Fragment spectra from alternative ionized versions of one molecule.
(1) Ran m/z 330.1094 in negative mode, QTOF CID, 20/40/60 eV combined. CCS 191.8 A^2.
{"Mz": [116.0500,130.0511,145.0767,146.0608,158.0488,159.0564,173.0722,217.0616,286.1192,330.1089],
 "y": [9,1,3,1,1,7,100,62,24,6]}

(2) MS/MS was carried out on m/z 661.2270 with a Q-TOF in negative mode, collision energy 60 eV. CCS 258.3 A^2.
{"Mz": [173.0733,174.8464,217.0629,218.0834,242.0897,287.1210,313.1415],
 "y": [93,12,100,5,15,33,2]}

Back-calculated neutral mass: 331.1167 from 330.1094 as [M-H]-, 331.1171 from 661.2270 as [2M-H]-.
1. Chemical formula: C16H17N3O5
2. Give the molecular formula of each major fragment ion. from the [M-H]- precursor, 286.1192 C15H16N3O3-; 173.0722 C10H9N2O-; 159.0564 C9H7N2O-
3. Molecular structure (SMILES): Cc1cccc2c(=O)n(CC(=O)N3CCOCC3C(=O)O)cnc12
